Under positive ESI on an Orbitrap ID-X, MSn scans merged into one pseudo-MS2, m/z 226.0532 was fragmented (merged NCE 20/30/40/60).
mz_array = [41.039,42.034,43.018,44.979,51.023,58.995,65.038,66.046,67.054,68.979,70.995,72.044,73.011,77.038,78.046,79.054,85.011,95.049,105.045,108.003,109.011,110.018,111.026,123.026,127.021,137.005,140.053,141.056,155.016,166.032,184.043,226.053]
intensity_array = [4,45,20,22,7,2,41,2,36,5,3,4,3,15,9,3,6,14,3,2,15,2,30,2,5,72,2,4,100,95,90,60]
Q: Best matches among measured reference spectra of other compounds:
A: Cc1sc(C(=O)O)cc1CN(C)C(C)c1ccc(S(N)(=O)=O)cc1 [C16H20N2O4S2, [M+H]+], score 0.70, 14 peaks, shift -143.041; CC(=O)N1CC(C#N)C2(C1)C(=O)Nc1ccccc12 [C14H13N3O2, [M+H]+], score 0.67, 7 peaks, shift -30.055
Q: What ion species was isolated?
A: [M+H]+
Q: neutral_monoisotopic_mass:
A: 225.0460
Q: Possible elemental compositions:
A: C10H11NO3S (-0.2 ppm), C8H13F2NS2 (+0.8 ppm), C5H12ClN5OS (+3.6 ppm), C11H4FN5 (+3.8 ppm), C7H9F2NO5 (+4.6 ppm); 7 CHNOPSFCl formulas within 5 ppm
Q: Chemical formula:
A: C10H11NO3S
Q: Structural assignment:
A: CC(=O)N1CCc2sc(C(=O)O)cc2C1
